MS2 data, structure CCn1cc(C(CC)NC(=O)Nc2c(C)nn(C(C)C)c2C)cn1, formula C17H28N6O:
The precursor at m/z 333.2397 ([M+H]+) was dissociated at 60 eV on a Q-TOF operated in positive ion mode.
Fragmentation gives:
68.050 4 C4H6N+
69.045 19 C3H5N2+
78.034 3 C5H4N+
81.045 34 C4H5N2+
82.065 8
83.061 2 C4H7N2+
93.045 3 C5H5N2+
95.061 26 C5H7N2+
97.040 4 C4H5N2O+
109.077 50 C6H9N2+
110.074 12
111.055 2
121.040 12 C6H5N2O+
123.044 7
137.108 22 C8H13N2+
138.067 100 C6H8N3O+
